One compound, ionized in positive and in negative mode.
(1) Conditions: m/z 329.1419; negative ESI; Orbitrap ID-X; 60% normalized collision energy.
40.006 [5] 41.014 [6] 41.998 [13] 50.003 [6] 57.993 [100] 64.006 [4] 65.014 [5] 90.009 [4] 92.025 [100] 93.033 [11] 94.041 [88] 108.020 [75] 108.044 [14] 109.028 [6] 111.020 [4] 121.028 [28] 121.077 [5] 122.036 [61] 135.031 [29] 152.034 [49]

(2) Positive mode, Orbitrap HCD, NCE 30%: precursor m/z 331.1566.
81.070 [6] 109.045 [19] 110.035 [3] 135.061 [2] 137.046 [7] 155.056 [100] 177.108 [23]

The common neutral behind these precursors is 330.1492 from 329.1419 as [M-H]-; 330.1493 from 331.1566 as [M+H]+.
Which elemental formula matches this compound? C17H19FN4O2
Assign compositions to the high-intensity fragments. from the [M+H]+ precursor, 177.108 C12H14F+, 155.056 C5H7N4O2+, 137.046 C5H5N4O+, 109.045 C7H6F+, 81.070 C6H9+
Predicted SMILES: Fc1cccc(C2(Nc3ncc(C(=O)NO)cn3)CCCCC2)c1
